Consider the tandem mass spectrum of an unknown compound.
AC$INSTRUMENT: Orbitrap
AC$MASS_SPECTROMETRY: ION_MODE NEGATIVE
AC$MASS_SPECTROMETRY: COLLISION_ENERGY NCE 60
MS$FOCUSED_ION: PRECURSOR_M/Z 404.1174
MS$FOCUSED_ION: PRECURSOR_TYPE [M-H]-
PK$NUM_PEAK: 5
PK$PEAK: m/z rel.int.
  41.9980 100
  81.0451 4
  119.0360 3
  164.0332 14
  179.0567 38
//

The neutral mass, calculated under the [M-H]- assumption, is 404.1174 + 1.0073 = 405.1247 Da.
Taking C18H17F2N5O4 from the 76 candidates at 5 ppm (-0.5 ppm error, RDBE 12).
Interpreting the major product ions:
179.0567 C7H7N4O2-, loss of C11H9F2NO2
119.0360 C5H3N4-, loss of C13H13F2NO4
41.9980 CNO-, loss of C17H16F2N4O3; cyanate
Parts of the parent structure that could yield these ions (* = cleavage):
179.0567 *C1(c2nccn2C)NC(=O)NC1=O
It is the C18H17F2N5O4 compound drawn as Cn1ccnc1C1(CNC(=O)c2ccc(OC3CC3(F)F)cc2)NC(=O)NC1=O.
